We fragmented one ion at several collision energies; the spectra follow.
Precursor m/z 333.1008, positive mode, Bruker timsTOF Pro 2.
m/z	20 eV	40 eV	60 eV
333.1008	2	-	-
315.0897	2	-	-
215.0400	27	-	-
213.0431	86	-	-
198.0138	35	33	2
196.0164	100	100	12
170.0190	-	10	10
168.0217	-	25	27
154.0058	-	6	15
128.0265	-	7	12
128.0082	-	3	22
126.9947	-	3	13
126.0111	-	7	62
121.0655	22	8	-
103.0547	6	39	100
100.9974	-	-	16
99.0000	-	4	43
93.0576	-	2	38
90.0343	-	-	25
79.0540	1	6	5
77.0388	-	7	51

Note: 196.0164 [C9H7ClNO2+] is the top peak at low CE, replaced by 103.0547 [C8H7+] once the energy is high.
What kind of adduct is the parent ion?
[M+H]+
Chemical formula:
C17H17ClN2O3
2D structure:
CC(=O)Nc1ccc(Cl)c(C(=O)NC(CO)c2ccccc2)c1
